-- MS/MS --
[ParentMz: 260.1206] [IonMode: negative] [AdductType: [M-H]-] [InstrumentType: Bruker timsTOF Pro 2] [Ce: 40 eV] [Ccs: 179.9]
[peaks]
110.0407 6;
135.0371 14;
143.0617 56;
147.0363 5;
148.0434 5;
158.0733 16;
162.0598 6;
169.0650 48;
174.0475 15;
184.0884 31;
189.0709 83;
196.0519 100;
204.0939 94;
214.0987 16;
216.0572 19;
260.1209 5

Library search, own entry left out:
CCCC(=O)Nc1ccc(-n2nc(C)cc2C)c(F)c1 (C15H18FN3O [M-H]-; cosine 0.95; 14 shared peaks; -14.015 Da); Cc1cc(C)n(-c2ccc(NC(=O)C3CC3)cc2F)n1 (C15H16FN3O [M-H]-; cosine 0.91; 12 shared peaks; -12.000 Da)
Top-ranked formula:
C14H16FN3O
Identify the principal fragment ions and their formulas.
214.0987 C12H12N3O-, 204.0939 C11H11FN3-, 196.0519 C11H6N3O-, 184.0884 C11H10N3-, 110.0407 C6H5FN-
Calc. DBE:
8
Annotated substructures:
amide, benzene ring, pyrazole, aryl fluoride
Deduced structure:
CCC(=O)Nc1ccc(-n2nc(C)cc2C)c(F)c1
